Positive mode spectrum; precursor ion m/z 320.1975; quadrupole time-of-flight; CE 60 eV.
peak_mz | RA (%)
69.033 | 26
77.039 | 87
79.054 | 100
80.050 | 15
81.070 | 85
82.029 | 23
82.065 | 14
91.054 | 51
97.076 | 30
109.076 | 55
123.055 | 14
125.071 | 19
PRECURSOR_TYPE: [M+H]+
Report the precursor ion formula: C17H26N3O3+
Neutral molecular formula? C17H25N3O3
How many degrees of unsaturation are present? 7
What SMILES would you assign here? c1nn(C)c(C)c1C1OCCC1C(=O)N1CC2(CCCOC2)C1
